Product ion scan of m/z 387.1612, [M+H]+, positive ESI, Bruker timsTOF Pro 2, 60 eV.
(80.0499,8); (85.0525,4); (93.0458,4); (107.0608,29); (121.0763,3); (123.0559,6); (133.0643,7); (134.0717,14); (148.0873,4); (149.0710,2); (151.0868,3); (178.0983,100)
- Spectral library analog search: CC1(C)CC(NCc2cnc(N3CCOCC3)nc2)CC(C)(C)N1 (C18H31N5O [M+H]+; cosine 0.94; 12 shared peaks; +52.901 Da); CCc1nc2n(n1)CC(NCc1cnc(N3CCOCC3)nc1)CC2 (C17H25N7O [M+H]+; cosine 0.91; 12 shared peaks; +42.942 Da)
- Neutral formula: C18H22N6O2S
- What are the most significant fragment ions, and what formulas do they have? 178.0983 C9H12N3O+, 148.0873 C8H10N3+, 134.0717 C7H8N3+, 123.0559 C6H7N2O+, 93.0458 C5H5N2+
- Structure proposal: OCCn1nc(-c2cccs2)cc1NCc1cnc(N2CCOCC2)nc1
